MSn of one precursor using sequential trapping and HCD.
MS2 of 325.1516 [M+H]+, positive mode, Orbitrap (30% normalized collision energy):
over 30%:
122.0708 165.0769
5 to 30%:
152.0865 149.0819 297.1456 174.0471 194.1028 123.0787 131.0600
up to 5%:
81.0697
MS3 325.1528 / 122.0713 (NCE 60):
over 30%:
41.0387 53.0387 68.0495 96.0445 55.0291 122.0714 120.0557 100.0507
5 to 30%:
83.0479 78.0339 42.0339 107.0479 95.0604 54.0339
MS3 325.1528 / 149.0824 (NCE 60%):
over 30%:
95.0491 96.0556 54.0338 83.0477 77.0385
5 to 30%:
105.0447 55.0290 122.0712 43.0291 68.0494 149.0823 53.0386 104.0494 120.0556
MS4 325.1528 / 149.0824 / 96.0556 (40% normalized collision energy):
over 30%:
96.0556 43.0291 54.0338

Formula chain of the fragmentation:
C15H17N8O+, minus C9H9N5O gives C6H8N3+
C15H17N8O+, minus C8H8N4O gives C7H9N4+, minus C3H3N gives C4H6N3+
- Formula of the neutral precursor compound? C15H16N8O
- Molecular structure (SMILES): O=C(Cn1nnc(-c2ccccc2)n1)NC1CCc2ncnn2C1
